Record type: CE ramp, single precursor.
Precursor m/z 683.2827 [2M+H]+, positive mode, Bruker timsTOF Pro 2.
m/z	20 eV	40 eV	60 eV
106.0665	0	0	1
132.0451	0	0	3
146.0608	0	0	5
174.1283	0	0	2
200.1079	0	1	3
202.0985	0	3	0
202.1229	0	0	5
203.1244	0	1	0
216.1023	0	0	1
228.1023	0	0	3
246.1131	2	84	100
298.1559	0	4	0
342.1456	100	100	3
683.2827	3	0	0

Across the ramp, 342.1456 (C18H20N3O4+) is the base peak at the low end and 246.1131 (C14H16NO3+) at the high end.
{"formula": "C18H19N3O4", "smiles": "CC1(C)CC1(C(=O)O)C(=O)Nc1cccc(Cn2cccnc2=O)c1"}
